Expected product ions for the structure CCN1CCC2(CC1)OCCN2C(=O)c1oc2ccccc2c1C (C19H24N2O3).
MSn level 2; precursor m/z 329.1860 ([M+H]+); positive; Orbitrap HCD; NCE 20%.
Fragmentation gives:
MAJOR: m/z 202.0862, 329.1861
MODERATE: m/z 58.0647, 86.0957
MINOR: m/z 195.1124, 273.1233
